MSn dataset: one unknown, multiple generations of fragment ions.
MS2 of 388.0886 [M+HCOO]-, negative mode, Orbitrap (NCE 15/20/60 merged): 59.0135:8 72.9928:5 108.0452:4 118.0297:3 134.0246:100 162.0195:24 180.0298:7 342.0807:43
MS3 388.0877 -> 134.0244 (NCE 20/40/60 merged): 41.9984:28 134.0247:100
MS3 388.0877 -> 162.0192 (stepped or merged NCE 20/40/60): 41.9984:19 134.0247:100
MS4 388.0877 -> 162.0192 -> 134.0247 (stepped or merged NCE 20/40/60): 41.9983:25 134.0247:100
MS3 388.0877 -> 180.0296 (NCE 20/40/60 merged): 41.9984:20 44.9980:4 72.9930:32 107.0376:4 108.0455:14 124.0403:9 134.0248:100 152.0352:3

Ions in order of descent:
C15H18NO11- -(C8H14O9)-> C7H4NO2-
C15H18NO11- -(C7H14O8)-> C8H4NO3- -(CO)-> C7H4NO2-
C15H18NO11- -(C7H12O7)-> C8H6NO4-
Formula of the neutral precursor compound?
C14H17NO9
Q: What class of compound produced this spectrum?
Organooxygen compounds / Carbohydrates and carbohydrate conjugates
Structure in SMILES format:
C1(CO)OC(OC2Oc3ccccc3N(O)C2=O)C(O)C(O)C1O
Which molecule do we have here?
DIBOA beta-D-glucoside
